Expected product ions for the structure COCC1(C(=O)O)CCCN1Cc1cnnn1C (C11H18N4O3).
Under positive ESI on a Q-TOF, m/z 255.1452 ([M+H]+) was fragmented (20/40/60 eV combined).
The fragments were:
80.0502 26
82.0659 206
84.0563 80
85.0646 28
96.0814 255
110.0607 32
114.0918 686
140.0712 22
144.1024 126
172.0977 999
255.1457 376
